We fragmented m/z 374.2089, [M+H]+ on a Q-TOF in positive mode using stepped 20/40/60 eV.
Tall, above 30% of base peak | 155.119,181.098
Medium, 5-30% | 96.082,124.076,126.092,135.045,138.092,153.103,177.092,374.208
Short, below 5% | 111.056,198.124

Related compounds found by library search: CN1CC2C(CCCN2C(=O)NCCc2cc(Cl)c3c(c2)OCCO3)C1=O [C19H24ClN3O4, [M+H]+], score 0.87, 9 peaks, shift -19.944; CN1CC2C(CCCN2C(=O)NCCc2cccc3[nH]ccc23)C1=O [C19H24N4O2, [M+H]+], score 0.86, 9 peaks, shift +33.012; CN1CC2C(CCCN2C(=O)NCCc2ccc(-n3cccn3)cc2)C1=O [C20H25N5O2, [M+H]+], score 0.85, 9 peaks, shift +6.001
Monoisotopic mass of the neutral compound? 373.2002
Formula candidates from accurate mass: C19H32ClNO4 (-1.0 ppm), C20H27N3O4 (+3.9 ppm), C16H33ClFNO5 (-4.0 ppm), C20H30F3NS (-9.3 ppm); 55 CHNOPSFCl formulas within 10 ppm
Chemical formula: C20H27N3O4
Double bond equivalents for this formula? 9
Structure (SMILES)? O=C(NCC(C)(C)c1ccc2c(c1)OCO2)N1CCCC2C(=O)N(C)CC21
